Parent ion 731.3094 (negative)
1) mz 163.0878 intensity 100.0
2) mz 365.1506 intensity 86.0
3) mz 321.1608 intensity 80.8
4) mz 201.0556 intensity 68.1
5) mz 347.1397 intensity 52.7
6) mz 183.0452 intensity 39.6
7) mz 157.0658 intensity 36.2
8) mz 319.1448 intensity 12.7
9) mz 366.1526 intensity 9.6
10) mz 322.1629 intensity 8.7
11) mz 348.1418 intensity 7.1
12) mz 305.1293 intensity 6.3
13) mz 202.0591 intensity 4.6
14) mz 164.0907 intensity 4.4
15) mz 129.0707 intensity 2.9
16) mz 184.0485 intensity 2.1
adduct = [2M-H]-
formula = C21H22N2O4
precursor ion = C42H43N4O8-
fragments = 365.1506 C21H21N2O4-; 347.1397 C21H19N2O3-; 321.1608 C20H21N2O2-; 319.1448 C20H19N2O2-; 201.0556 C12H9O3-; 183.0452 C12H7O2-; 163.0878 C9H11N2O-; 157.0658 C11H9O-
groups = carboxylic acid; amide; benzene ring
smiles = CN(C)C(=O)c1cccc(NC(=O)CC2(C(=O)O)Cc3ccccc3C2)c1
instrument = Bruker timsTOF Pro 2
collision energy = 60 eV
ccs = 267.4
